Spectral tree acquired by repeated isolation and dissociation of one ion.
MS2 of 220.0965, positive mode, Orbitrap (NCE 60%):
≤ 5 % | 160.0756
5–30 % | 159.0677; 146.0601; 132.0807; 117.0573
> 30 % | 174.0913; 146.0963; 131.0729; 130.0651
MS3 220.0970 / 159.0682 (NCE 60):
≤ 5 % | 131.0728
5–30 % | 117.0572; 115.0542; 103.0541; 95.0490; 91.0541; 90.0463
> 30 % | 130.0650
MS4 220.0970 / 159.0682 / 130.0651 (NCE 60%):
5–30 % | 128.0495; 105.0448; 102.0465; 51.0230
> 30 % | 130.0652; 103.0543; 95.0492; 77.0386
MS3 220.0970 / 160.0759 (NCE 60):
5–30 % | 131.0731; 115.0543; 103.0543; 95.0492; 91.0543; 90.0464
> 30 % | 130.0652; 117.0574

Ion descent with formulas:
C12H14NO3+, minus C2H5O2 gives C10H9NO+, minus CHO gives C9H8N+
C12H14NO3+, minus C2H4O2 gives C10H10NO+
Adduct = [M+H]+
Formula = C12H13NO3
Smiles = CN1C(=O)CC(C)(C(=O)O)c2ccccc21
